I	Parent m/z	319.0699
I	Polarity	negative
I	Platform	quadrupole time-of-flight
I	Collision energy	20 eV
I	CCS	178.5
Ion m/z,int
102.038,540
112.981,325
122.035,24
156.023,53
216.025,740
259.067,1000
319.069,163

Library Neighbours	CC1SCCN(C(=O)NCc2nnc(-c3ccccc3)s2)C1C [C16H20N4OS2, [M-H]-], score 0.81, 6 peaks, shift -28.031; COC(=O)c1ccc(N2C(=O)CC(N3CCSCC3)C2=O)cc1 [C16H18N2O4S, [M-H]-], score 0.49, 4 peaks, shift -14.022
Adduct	[M-H]-
Neutral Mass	320.0766
Formula	C14H16N4OS2
Groups	urea, thioether, benzene ring
Smiles	O=C(NCc1nnc(-c2ccccc2)s1)N1CCSCC1
